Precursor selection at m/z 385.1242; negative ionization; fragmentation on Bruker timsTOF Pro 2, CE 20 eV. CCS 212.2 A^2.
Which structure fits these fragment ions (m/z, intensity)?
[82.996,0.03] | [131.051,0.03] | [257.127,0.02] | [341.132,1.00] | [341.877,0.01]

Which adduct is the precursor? [M-H]-
Formula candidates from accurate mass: C17H20F6O3 (-0.5 ppm), C20H22N2O4S (+3.8 ppm), C16H28ClFO5S (-3.9 ppm); 144 CHNOPSFCl formulas within 10 ppm
Assigned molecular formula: C20H22N2O4S
MS2 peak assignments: 341.132 C19H21N2O2S-
So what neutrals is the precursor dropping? CO2 (carbon dioxide) to 341.132
Elucidated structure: O=C(O)c1ccc(C(=O)NC2CCN(C(=O)CCc3ccccc3)CC2)s1
